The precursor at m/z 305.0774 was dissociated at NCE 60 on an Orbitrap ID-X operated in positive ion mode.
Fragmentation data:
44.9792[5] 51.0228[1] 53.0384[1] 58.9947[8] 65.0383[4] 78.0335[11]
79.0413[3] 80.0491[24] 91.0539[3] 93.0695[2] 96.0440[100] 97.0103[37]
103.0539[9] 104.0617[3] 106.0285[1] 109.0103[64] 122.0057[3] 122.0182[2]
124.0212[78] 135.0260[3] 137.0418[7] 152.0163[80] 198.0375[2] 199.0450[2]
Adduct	[M+H]+
Formula	C15H16N2OS2
Smiles	CSc1ncccc1C(=O)NCC1(c2ccsc2)CC1
